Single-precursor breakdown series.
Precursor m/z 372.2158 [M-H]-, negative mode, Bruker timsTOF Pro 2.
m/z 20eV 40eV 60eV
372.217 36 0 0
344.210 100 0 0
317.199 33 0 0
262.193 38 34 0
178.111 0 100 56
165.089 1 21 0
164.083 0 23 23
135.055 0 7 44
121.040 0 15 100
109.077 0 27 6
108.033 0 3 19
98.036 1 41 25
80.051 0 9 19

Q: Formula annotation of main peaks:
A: 262.193 C15H24N3O-; 178.111 C8H12N5-; 164.083 C8H10N3O-; 135.055 C7H7N2O-; 121.040 C6H5N2O-; 109.077 C6H9N2-; 108.033 C3H2N5-; 80.051 C5H6N-
Q: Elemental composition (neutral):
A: C18H27N7O2
Q: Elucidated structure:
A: O=C(Cn1cnnn1)N1CCCC(Cc2nc(C3CCCCCC3)no2)C1
Q: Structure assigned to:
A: 1-{3-[(3-cycloheptyl-1,2,4-oxadiazol-5-yl)methyl]piperidin-1-yl}-2-(1H-1,2,3,4-tetrazol-1-yl)ethan-1-one
